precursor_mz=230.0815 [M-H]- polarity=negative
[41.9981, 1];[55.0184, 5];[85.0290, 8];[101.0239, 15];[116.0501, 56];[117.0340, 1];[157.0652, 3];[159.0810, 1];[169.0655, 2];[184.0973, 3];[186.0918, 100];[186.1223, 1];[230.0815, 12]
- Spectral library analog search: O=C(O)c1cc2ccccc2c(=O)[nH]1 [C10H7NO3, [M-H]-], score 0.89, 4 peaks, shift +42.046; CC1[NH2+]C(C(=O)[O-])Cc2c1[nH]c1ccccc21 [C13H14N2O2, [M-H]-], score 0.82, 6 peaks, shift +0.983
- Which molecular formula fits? C13H13NO3
- Candidate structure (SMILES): O=C(O)C1(C(=O)N2Cc3ccccc3C2)CC1
- MS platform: Orbitrap ID-X
- CE: stepped or merged NCE 15/20/60
